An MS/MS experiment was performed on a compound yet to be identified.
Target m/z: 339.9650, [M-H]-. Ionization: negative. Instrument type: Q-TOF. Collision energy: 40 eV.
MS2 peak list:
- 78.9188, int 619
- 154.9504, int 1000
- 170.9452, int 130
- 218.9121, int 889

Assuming [M-H]-, subtracting the adduct gives 339.9650 + 1.0073 = 340.9723 Da for the neutral.
Allowing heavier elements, C13H12BrNO3S fits at +0.4 ppm (RDBE 8).
Subformula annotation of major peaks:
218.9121 C6H4BrO2S-, loss of C7H7NO
154.9504 C6H4Br-, loss of C7H7NO3S
78.9188 Br-, loss of C13H11NO3S; bromide
Candidate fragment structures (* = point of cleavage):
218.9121 *S(=O)(=O)c1ccc(Br)cc1
154.9504 *c1ccc(Br)cc1
Annotation: Cc1ccc(O)c(NS(=O)(=O)c2ccc(Br)cc2)c1, C13H12BrNO3S
Isomers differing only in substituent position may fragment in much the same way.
